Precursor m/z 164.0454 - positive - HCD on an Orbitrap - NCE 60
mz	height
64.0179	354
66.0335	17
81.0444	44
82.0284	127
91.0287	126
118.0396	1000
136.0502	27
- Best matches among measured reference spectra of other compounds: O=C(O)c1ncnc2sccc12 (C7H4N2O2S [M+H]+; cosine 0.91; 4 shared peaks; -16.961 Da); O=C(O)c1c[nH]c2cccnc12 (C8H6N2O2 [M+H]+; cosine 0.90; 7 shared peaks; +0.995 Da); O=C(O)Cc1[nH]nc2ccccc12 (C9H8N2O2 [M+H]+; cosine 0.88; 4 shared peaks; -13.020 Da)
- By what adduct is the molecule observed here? [M+H]+
- Possible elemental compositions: C7H5N3O2 (-0.3 ppm)
- Formula: C7H5N3O2
- Major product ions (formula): 118.0396 C6H4N3+
- Neutral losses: CH2O2 (formic acid (or H2O + CO)) to 118.0396
- Notes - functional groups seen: carboxylic acid, pyrimidine
- Annotated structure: O=C(O)c1ncnc2[nH]ccc12
- Known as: 7H-PYRROLO[2,3-D]PYRIMIDINE-4-CARBOXYLIC ACID
